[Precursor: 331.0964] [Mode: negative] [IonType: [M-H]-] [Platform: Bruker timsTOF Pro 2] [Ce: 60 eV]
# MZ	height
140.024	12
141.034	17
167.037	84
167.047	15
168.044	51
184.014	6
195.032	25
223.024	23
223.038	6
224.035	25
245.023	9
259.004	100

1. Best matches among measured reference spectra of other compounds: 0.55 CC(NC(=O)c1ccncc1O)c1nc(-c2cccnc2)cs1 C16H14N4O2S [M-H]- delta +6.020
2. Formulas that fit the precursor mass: C16H17ClN4O2 (-1.0 ppm), C11H18Cl2N8 (+1.6 ppm), C14H21FN2O2S2 (+2.5 ppm), C21H16O4 (-3.6 ppm); 79 CHNOPSFCl formulas within 10 ppm
3. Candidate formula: C16H17ClN4O2
4. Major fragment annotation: 259.004 C11H4ClN4O2-; 224.035 C11H4N4O2-; 223.024 C11H3N4O2-; 195.032 C10H3N4O-; 168.044 C11H6NO-
5. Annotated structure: CN1C(=O)C(C)(C)COc2ccc(Nc3ncncc3Cl)cc21
